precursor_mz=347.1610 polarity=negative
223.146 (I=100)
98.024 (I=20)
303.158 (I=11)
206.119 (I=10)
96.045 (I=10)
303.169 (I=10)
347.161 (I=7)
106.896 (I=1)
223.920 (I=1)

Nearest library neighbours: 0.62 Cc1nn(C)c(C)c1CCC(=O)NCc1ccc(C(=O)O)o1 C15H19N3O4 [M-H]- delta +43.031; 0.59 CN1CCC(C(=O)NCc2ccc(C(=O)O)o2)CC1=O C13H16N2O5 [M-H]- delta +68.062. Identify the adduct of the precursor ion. [M-H]-. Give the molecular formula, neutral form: C18H24N2O5. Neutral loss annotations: CO2 (carbon dioxide) to 303.169. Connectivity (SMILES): O=C(O)c1ccc(CNC(=O)C2CC(=O)N(C3CCCCCC3)C2)o1. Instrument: Bruker timsTOF Pro 2. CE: stepped 20/40/60 eV. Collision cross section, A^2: 192.2.
